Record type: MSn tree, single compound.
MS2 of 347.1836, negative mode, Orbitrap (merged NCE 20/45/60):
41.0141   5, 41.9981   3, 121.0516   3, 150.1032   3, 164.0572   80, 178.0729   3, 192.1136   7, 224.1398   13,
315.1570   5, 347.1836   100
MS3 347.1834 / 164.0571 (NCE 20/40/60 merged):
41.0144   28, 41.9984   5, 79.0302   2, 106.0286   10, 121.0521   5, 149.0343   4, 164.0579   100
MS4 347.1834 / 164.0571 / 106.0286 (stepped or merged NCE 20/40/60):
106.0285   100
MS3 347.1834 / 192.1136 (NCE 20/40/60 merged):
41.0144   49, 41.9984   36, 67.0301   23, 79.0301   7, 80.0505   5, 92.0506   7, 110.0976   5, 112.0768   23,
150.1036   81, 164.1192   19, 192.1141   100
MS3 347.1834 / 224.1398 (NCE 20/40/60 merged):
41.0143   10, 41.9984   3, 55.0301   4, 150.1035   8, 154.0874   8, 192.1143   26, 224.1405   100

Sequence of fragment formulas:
C16H23N6O3-, minus C10H17NO2 gives C6H6N5O-, minus C2H4NO gives C4H2N4-
ADDUCT	[M-H]-
FORMULA	C16H24N6O3
SMILES	COC(=O)C1CCN(CCCNc2nc3c(cnn3C)c(=O)[nH]2)CC1
